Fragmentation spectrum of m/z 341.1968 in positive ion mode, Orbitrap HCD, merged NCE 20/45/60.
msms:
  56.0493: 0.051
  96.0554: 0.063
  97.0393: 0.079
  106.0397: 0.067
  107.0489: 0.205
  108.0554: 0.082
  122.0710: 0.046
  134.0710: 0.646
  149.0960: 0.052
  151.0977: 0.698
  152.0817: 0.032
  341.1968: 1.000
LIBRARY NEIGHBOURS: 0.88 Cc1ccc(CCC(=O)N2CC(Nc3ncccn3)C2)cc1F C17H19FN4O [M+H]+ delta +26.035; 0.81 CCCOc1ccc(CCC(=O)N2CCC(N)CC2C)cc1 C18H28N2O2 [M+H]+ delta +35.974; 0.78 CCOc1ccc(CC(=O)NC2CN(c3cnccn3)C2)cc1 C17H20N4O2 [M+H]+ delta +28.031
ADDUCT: [M+H]+
NEUTRAL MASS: 340.1899
FORMULA: C19H24N4O2
SMILES: CCCOc1ccc(CCC(=O)N2CC(Nc3ncccn3)C2)cc1
